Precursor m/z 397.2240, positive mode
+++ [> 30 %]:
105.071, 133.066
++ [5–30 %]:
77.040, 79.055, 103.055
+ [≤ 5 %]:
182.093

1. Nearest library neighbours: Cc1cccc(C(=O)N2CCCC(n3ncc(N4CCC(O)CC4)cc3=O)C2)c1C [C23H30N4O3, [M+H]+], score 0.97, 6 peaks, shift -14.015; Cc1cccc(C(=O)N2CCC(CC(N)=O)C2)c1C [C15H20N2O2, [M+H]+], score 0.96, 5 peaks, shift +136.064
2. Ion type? [M+H]+
3. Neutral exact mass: 396.2161
4. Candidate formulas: C22H28N4O3 (+1.5 ppm), C12H26F6N8 (-4.4 ppm), C21H32O7 (+4.8 ppm), C15H33N4O6P (+7.5 ppm); 62 CHNOPSFCl formulas within 10 ppm
5. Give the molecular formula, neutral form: C22H28N4O3
6. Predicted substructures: amide, benzene ring, piperidine, morpholine
7. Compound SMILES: c1c(N2CCOCC2)cnn(C2CCCN(C(=O)c3ccc(C)cc3C)C2)c1=O
8. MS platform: Bruker timsTOF Pro 2
9. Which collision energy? 60 eV
10. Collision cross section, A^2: 200.5
